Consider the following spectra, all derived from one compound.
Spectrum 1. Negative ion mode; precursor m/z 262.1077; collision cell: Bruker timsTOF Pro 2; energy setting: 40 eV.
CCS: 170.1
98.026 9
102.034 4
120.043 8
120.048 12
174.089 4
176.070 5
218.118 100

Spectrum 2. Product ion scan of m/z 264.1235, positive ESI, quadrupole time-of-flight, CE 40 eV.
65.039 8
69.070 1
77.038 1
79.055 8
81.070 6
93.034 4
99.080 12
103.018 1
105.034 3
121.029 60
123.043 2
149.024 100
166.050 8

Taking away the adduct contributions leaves 263.1150 from 262.1077 as [M-H]-, 263.1162 from 264.1235 as [M+H]+.
1. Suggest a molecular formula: C14H17NO4
2. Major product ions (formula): from the [M+H]+ precursor, 166.050 C8H8NO3+; 149.024 C8H5O3+; 121.029 C7H5O2+; 99.080 C6H11O+; 79.055 C6H7+
3. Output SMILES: CC1(CNC(=O)c2cccc(C(=O)O)c2)CCCO1
